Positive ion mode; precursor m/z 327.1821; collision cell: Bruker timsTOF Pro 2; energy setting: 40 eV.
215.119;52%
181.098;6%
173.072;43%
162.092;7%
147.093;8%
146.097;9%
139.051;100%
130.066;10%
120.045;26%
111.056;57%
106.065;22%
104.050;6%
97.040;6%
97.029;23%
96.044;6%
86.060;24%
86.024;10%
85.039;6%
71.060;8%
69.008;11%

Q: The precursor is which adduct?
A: [M+H]+
Q: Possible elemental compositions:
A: C18H22N4O2 (+1.7 ppm), C16H27N2O3P (-3.4 ppm), C16H32Cl2O2 (-9.5 ppm); 34 CHNOPSFCl formulas within 10 ppm
Q: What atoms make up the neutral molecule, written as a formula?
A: C18H22N4O2
Q: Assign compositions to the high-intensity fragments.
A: 215.119 C13H15N2O+; 173.072 C10H9N2O+; 139.051 C6H7N2O2+; 120.045 C7H6NO+; 111.056 C5H7N2O+
Q: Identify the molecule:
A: N-(2-cyanoethyl)-N-phenyl-4-[3-(propan-2-yl)-1,2,4-oxadiazol-5-yl]butanamide
Q: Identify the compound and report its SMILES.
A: CC(C)c1noc(CCCC(=O)N(CCC#N)c2ccccc2)n1
